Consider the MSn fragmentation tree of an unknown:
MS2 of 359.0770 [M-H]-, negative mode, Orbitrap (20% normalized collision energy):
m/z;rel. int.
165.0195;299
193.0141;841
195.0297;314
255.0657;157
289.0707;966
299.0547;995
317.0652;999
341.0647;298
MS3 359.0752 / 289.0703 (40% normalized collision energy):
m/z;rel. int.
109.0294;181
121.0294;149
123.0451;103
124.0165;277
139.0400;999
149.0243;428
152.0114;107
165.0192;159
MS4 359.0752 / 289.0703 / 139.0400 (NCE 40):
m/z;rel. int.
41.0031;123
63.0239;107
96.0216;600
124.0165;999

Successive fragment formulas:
C18H15O8-, minus C3H2O2 gives C15H13O6-, minus C8H6O3 gives C7H7O3-
1. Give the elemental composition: C18H16O8
2. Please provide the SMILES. COc1cc(O)c2c(c1)OC(c1ccc(O)c(O)c1)C(OC(C)=O)C2=O
3. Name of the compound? 3-O-acetylpadmatin
4. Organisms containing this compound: Dittrichia graveolens, Dittrichia viscosa
